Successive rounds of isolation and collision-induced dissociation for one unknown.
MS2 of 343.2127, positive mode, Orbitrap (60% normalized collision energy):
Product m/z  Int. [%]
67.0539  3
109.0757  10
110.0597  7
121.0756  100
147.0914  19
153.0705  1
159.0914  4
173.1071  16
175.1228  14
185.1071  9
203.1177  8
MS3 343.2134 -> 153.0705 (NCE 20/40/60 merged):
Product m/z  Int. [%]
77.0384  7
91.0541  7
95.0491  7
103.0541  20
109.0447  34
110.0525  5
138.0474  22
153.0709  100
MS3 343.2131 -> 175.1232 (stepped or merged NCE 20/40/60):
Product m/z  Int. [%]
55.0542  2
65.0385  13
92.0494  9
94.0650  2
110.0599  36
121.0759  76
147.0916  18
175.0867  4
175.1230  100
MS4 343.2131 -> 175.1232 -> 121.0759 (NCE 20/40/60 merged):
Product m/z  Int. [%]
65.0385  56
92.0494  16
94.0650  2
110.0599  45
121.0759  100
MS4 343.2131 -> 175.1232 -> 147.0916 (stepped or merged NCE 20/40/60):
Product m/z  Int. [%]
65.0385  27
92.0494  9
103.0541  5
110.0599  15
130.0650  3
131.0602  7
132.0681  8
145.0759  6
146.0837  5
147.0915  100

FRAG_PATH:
C19H27N4O2+ -(C8H12N2O2)-> C11H15N2+ -(C4H6)-> C7H9N2+
C19H27N4O2+ -(C8H12N2O2)-> C11H15N2+ -(C2H4)-> C9H11N2+
ADDUCT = [M+H]+
FORMULA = C19H26N4O2
SMILES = Cc1ccc(N2CCC(C(=O)N3CCN(C4CC4)C(=O)C3)CC2)nc1
